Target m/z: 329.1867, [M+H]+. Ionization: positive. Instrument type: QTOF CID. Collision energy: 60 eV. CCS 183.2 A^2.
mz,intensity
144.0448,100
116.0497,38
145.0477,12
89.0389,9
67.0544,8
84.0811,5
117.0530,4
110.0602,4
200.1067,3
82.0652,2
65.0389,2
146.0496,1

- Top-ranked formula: C19H24N2O3
- Substructure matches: carboxylic acid; amide; benzene ring; indole; piperidine
- Canonical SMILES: CC(C)Cn1cc(C(=O)N2CCC(C(=O)O)CC2)c2ccccc21
